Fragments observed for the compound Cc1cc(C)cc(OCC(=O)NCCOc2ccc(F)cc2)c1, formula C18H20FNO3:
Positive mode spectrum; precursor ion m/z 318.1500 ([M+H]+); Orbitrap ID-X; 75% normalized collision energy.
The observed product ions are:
91.0538 (100, C7H7+), 95.0489 (30, C6H7O+), 103.0538 (24, C8H7+), 118.0647 (80, C8H8N+), 130.0647 (31, C9H8N+), 132.0804 (30, C9H10N+), 133.0886 (25, C9H11N+), 141.0695 (84), 182.0594 (27), 196.0756 (50), 197.0961 (35), 200.1068 (37), 224.1076 (26), 318.1506 (25, C18H21FNO3+)
